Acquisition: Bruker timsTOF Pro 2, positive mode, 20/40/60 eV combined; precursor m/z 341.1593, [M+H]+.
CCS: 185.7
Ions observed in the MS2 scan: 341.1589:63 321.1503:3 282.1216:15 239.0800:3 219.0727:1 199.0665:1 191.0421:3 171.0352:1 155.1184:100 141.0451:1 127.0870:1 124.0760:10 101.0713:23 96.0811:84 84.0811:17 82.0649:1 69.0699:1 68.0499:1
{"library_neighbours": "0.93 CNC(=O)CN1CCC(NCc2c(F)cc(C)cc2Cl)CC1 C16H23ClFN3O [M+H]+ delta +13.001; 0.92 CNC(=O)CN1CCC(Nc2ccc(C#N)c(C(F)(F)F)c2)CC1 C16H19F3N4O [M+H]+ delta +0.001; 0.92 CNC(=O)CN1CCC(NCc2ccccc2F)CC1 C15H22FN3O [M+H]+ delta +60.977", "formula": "C16H19F3N4O", "diagnostic_ions": "84.0811 = tetrahydropyridinium (piperidine type)", "rdbe": "8", "smiles": "CNC(=O)CN1CCC(Nc2cc(C#N)ccc2C(F)(F)F)CC1", "name": "2-(4-{[5-cyano-2-(trifluoromethyl)phenyl]amino}piperidin-1-yl)-N-methylacetamide"}
